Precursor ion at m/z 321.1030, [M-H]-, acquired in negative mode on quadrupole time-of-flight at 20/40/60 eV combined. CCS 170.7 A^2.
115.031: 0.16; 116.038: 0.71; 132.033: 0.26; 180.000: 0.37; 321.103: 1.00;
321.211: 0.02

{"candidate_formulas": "C14H18N4O3S (+1.0 ppm), C13H23Cl2F3O (+7.7 ppm), C16H16F2N2O3 (-8.1 ppm); 60 CHNOPSFCl formulas within 10 ppm", "formula": "C14H18N4O3S", "fragments": "180.000 C7H4N2O2S-, 116.038 C7H4N2-, 115.031 C7H3N2-", "smiles": "CN1CCN(S(=O)(=O)c2c[nH]c3ncccc23)C(C)(C)C1=O", "name": "1,3,3-trimethyl-4-{1H-pyrrolo[2,3-b]pyridine-3-sulfonyl}piperazin-2-one"}
